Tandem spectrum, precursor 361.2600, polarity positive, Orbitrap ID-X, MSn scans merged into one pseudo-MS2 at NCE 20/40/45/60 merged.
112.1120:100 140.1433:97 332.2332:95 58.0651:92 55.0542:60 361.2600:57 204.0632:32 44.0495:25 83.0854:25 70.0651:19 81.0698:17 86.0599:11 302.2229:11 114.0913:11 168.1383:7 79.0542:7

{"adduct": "[M+H]+", "neutral_mass": "360.2525", "formula": "C20H32N4O2", "precursor_ion": "C20H33N4O2+", "smiles": "CC(C(=O)N(C)C1CCCCC1)n1cnc2c1CCNC21CCOCC1"}
